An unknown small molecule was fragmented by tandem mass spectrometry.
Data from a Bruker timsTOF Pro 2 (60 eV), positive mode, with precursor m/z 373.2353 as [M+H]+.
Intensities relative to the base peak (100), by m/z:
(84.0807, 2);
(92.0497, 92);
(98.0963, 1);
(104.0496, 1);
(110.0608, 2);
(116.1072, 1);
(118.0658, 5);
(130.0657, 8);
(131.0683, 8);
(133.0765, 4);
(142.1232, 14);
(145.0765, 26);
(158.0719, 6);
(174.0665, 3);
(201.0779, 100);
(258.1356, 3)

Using [M+H]+, the arithmetic 373.2353 - 1.0073 gives 372.2280 Da for M.
Candidate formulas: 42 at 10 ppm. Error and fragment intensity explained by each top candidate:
C19H28N6O2 +1.7 ppm, 100%
C19H36N2OS2 +3.0 ppm, 78%
C14H29ClN10 +4.0 ppm, 74%
C14H26F2N10 -8.0 ppm, 50%
C17H27F3N6 +8.3 ppm, 89%
No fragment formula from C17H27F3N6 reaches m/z 110.0608, yet C19H28N6O2 explains it as C6H8NO+.
Result: C19H28N6O2 explains the most MS/MS signal at +1.7 ppm, RDBE 9.
Annotated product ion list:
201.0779 C10H9N4O+, loss of C9H20N2O
158.0719 C9H8N3+, loss of C10H21N3O2
142.1232 C8H16NO+, loss of C11H13N5O
92.0497 C6H6N+, loss of C13H23N5O2
Bond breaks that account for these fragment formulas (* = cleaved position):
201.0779 *C(=O)Nc1ccnn1-c1cc(C)ccn1
158.0719 *c1ccnn1-c1cc(C)ccn1
142.1232 *CCN1CC(C)OC(C)C1
92.0497 *c1cc(C)ccn1
Pretty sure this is Cc1ccnc(-n2nccc2NC(=O)N(C)CCN2CC(C)OC(C)C2)c1 - formula checks out as C19H28N6O2.
Stereochemistry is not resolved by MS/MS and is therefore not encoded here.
